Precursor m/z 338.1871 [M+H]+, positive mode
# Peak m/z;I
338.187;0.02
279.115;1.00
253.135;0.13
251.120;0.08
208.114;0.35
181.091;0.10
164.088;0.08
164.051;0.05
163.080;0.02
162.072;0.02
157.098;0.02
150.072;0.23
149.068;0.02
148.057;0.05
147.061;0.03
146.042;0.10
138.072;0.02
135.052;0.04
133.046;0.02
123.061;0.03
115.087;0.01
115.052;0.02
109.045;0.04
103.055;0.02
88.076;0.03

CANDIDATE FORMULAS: C15H26F3N3S (-0.4 ppm), C17H24FN3O3 (-1.0 ppm), C20H23N3O2 (+2.4 ppm), C10H24FN9OS (-3.1 ppm); 30 CHNOPSFCl formulas within 10 ppm
FORMULA: C17H24FN3O3
FRAGMENTS: 279.115 C14H16FN2O3+; 253.135 C13H18FN2O2+; 208.114 C12H15FNO+; 150.072 C9H9FN+; 146.042 C9H5FN+
DIAGNOSTIC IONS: 109.045 = fluorobenzyl
SMILES: Fc1cccc(C2CN(C(C)C(=O)NC(=O)NC(C)C)CCO2)c1
INSTRUMENT: Bruker timsTOF Pro 2
COLLISION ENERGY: 20/40/60 eV combined
CCS: 185.0
